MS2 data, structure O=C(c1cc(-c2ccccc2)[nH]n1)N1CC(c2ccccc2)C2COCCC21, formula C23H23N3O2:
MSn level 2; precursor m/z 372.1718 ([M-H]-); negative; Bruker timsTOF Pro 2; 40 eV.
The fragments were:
143.062; 100
186.068; 73
372.173; 66
198.068; 56
342.162; 28
143.087; 21
324.151; 15
238.099; 14
210.068; 11
173.098; 10
212.083; 7
224.084; 7
170.049; 5
225.091; 5
354.162; 4
171.057; 3
155.086; 3
168.056; 2
CCS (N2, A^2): 201.8
